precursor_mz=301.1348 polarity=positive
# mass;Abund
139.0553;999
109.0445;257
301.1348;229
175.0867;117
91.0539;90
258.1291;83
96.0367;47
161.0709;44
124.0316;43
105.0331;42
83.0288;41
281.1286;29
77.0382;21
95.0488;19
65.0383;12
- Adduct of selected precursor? [M+H]+
- Candidate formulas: C8H19F2N6O2P (0.0 ppm), C17H17FN2O2 (+0.4 ppm), C9H21FN4O4S (+2.6 ppm); 18 CHNOPSFCl formulas within 5 ppm
- Molecular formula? C17H17FN2O2
- Name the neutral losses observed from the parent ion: CHNO (isocyanic acid) to 258.1291
- Identify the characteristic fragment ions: 109.0445 = fluorobenzyl; 105.0331 = benzoyl; 91.0539 = benzyl/tropylium; 77.0382 = phenyl
- Canonical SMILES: COc1cccc(CNc2ccc3c(c2)C(=O)NCC3)c1F
- Instrument: Orbitrap ID-X
- CE: NCE 20/30/60 merged
